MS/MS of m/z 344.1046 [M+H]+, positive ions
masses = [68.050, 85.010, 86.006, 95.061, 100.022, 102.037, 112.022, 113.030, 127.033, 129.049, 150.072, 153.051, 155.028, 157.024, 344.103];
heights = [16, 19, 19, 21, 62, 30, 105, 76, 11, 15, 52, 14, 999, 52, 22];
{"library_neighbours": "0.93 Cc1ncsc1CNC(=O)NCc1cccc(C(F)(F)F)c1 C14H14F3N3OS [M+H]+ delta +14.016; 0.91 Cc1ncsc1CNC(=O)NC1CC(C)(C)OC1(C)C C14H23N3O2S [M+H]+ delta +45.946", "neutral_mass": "343.0966", "formula": "C15H16F3N3OS", "fragments": "155.028 C6H7N2OS+; 150.072 C9H9FN+; 113.030 C5H7NS+; 112.022 C5H6NS+; 100.022 C4H6NS+", "groups": "urea, benzene ring, thiazole, trifluoromethyl", "smiles": "Cc1ncsc1CNC(=O)NCCc1ccccc1C(F)(F)F", "instrument": "Bruker timsTOF Pro 2", "collision_energy": "40 eV", "ccs": "173.2"}
